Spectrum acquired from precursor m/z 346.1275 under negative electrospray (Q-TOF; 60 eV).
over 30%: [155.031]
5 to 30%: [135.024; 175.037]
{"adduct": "[M+HCOO]-", "neutral_mass": "301.1290", "formula": "C15H18F3NO2", "fragments": "155.031 C8H5F2O-", "smiles": "Cc1cc(C(F)(F)F)ccc1OCC(=O)NCC1CCC1"}
